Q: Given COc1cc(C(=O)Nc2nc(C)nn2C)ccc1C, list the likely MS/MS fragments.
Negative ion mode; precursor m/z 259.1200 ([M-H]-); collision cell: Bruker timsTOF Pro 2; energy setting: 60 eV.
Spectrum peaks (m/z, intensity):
	(96.044, 11)
	(106.042, 100)
	(109.051, 23) <C4H5N4->
	(123.032, 12) <C4H3N4O->
	(131.037, 14)
	(132.046, 33) <C8H6NO->
	(145.039, 15)
	(174.044, 26)
